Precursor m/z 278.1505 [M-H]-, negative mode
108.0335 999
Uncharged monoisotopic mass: 279.1583
Which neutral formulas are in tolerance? C9H22ClN7O (+1.2 ppm), C14H21N3O3 (-1.8 ppm), C14H24ClF2N (+4.5 ppm), C11H22FN3O4 (-5.9 ppm); 11 CHNOPSFCl formulas within 10 ppm
What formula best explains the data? C14H21N3O3
Can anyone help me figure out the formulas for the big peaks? 108.0335 C5H4N2O-
Structural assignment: CCC1(NC(=O)Nc2cccnc2OC)CCOCC1
MS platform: Bruker timsTOF Pro 2
Collision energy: 60 eV
Collision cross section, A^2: 169.4
